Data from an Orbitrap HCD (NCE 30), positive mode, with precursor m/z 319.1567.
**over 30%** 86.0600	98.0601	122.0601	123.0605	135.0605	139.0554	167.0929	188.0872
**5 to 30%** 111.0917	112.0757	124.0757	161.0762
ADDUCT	[M+H]+
FORMULA	C16H19FN4O2
SMILES	n1(CC(O)c2ccc(F)cc2C)cc(CN2CCCC2=O)nn1
